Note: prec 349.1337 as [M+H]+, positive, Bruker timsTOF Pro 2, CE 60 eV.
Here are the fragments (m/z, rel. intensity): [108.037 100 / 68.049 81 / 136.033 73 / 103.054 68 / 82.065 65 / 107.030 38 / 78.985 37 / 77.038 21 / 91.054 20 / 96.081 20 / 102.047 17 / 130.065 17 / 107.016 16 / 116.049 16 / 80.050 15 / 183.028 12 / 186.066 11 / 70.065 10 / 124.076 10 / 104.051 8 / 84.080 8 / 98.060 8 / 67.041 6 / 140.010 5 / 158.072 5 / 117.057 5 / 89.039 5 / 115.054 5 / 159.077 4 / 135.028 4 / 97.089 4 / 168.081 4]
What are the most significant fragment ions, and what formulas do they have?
96.081 C6H10N+; 82.065 C5H8N+; 78.985 CH3O2S+; 77.038 C6H5+; 68.049 C4H6N+
The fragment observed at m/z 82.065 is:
C5H8N+
What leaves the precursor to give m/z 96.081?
C10H11N3O3S
Characteristic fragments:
77.038 = phenyl
Which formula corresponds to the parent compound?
C16H20N4O3S
Q: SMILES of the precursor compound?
CS(=O)(=O)CCN(C(=O)Cn1cc(-c2ccccc2)nn1)C1CC1
